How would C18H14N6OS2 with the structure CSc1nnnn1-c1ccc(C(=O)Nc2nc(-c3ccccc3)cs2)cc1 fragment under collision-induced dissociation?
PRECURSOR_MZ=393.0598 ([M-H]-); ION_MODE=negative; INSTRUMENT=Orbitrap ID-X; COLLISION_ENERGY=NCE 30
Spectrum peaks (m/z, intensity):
174.0248	100
318.0572	28
185.0460	12
163.0327	2
